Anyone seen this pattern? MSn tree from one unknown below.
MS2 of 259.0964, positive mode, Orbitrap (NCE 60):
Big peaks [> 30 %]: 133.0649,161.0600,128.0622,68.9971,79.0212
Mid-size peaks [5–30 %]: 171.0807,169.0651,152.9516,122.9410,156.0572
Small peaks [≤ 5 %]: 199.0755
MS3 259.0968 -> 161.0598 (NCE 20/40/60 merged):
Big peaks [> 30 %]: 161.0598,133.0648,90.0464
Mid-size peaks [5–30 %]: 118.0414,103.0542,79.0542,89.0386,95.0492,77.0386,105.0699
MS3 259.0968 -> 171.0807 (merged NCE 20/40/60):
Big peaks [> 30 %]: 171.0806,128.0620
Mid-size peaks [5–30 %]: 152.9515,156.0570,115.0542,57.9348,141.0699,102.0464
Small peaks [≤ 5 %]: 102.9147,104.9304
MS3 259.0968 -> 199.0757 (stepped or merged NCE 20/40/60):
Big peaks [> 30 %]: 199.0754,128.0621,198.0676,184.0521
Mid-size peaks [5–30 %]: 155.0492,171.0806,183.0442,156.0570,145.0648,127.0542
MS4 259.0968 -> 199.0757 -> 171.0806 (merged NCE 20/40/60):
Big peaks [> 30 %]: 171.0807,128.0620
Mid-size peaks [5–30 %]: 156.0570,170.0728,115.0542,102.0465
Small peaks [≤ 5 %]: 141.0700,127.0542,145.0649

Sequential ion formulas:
C15H15O4+ -(C3H4O3)-> C12H11O+
C15H15O4+ -(C2H4O2)-> C13H11O2+ -(CO)-> C12H11O+
Ion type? [M+H]+
Chemical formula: C15H14O4
Output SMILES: COc1ccc(C=Cc2cc(OC)cc(=O)o2)cc1
Assigned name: Yangonin
Which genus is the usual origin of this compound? Piper
